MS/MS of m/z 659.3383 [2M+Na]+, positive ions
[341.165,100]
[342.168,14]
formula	C18H23FN2O2
precursor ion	C36H46F2N4NaO4+
rdbe	8
instrument	Bruker timsTOF Pro 2
collision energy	stepped 20/40/60 eV
ccs	255.8
